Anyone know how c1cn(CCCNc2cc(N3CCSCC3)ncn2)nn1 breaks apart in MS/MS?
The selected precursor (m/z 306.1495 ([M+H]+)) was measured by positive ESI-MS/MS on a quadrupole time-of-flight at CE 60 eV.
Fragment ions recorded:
above 30% of base peak at m/z 135.068; 153.024; 209.086 [C9H13N4S+]; 163.098 [C8H11N4+]; 149.086; 181.056 [C7H9N4S+].
5-30% at m/z 123.072; 153.049.
